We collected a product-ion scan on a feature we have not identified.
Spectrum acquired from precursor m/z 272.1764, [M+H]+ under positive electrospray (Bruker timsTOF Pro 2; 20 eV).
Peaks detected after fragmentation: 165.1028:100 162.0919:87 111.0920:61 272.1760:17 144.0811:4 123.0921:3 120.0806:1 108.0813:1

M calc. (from [M+H]+): 272.1764 - 1.0073 = 271.1691 Da
Only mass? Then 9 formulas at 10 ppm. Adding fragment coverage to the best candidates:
C13H22FN3O2 -1.8 ppm, 64%
C16H21N3O +2.4 ppm, 99%
C13H25N3OS -10.0 ppm, 64%
C16H21N3O was retained as the molecular formula: +2.4 ppm, RDBE 8, best fragment agreement.
With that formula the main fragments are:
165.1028 C9H13N2O+, loss of C7H9N
162.0919 C10H12NO+, loss of C6H10N2
144.0811 C10H10N+, loss of C6H12N2O
111.0920 C6H11N2+, loss of C10H11NO
Pieces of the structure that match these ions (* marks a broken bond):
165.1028 *C(=O)CCn1nc(C)c(C)c1C
162.0919 *CCC(=O)Nc1ccc(C)cc1
111.0920 *n1nc(C)c(C)c1C
Answer: C16H21N3O, Cc1ccc(NC(=O)CCn2nc(C)c(C)c2C)cc1
